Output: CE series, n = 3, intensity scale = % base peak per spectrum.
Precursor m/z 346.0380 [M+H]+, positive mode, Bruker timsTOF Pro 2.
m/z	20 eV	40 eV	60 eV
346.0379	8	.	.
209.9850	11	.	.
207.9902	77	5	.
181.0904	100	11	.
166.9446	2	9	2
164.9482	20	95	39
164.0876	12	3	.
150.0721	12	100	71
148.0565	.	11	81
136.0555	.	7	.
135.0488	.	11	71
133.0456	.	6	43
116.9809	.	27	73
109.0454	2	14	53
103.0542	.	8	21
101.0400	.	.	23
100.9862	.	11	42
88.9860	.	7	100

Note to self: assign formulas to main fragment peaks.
207.9902 C6H7FNO2S2+; 164.0876 C10H11FN+; 103.0542 C8H7+
Molecular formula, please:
C14H13F2NO3S2
Structure, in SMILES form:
O=S(=O)(c1sccc1F)N1CCOCC1c1cccc(F)c1
